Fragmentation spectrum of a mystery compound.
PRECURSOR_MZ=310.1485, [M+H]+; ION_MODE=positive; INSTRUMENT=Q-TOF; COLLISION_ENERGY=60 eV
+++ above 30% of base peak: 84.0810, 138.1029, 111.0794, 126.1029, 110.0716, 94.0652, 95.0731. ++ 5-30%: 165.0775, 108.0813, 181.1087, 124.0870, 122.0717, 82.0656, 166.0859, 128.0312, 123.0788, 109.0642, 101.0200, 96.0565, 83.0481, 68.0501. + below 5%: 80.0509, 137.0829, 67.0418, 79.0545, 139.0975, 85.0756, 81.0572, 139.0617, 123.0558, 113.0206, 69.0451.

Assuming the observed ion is [M+H]+, M is 310.1485 - 1.0073 = 309.1412 Da.
Note: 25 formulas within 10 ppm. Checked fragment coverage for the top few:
C11H18F3N5O2 -0.1 ppm, 96%
C14H17F2N5O +3.6 ppm, 99%
C11H21F2N5OS -7.3 ppm, 96%
C14H17F2N5O (+3.6 ppm, RDBE 8) gives the best fit to the product ions.
Major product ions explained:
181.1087 C8H13N4O+, loss of C6H5F2N
165.0775 C7H9N4O+, loss of C7H9F2N
138.1029 C7H12N3+, loss of C7H6F2N2O
126.1029 C6H12N3+, loss of C8H6F2N2O
124.0870 C6H10N3+, loss of C8H8F2N2O
122.0717 C6H8N3+, loss of C8H10F2N2O
110.0716 C5H8N3+, loss of C9H10F2N2O
Substructure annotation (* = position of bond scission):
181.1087 *C(=O)NCc1nnc(C(C)C)n1C
138.1029 *Cc1nnc(C(C)C)n1C
126.1029 *c1nnc(C(C)C)n1C
124.0870 *c1nnc(C(C)C)n1C
What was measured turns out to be CC(C)c1nnc(CNC(=O)Nc2cc(F)cc(F)c2)n1C, i.e. C14H17F2N5O.
